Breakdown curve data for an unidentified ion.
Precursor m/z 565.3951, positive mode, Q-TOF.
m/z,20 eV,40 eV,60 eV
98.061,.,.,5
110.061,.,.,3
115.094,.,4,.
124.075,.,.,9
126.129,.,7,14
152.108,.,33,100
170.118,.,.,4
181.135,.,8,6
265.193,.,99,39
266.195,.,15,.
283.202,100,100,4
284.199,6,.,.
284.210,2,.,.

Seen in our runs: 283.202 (C15H27N2O3+) tops the low-energy scan, 152.108 (C9H14NO+) tops the high-energy scan.
Q: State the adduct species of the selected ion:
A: [2M+H]+
Q: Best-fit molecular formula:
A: C15H26N2O3
Q: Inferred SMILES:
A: C1CC1C1CCN(C(=O)NCC(C(=O)O)C(C)C)CC1
